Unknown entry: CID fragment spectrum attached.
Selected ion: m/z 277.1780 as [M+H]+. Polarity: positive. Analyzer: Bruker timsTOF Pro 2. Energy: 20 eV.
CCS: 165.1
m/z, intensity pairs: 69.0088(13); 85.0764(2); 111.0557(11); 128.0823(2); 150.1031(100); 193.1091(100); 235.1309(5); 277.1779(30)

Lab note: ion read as [M+H]+, so M = 277.1780 - 1.0073 = 276.1707 Da.
Exam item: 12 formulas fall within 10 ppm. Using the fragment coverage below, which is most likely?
C13H20N6O +3.1 ppm, 100%
C13H28N2S2 +4.8 ppm, 46%
C17H24O3 -6.6 ppm, 46%
C12H24N2O5 +8.0 ppm, 47%
Fragment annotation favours C13H20N6O, with a +3.1 ppm error and RDBE of 7.
MS2 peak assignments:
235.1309 C10H15N6O+, loss of propene (C3H6)
150.1031 C8H12N3+, loss of C5H9N3O
111.0557 C5H7N2O+, loss of C8H14N4
69.0088 C2HN2O+, loss of C11H20N4
The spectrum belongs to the C13H20N6O compound CCc1nc2n(n1)CCCC2Nc1nc(C(C)C)no1.
